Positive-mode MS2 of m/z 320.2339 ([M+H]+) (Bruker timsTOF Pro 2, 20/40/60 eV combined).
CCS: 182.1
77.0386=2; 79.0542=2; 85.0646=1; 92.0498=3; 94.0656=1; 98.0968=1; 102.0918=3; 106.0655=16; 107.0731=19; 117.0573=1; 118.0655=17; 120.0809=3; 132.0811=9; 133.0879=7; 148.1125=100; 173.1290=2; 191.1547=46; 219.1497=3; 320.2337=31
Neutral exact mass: 319.2260
What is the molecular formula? C18H29N3O2
Peak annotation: 191.1547 C12H19N2+; 148.1125 C10H14N+; 107.0731 C7H9N+
Report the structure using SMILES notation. Cc1cccnc1C(NC(C)C(=O)NCC1CCCO1)C(C)C
Chemical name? 2-{[2-methyl-1-(3-methylpyridin-2-yl)propyl]amino}-N-[(oxolan-2-yl)methyl]propanamide
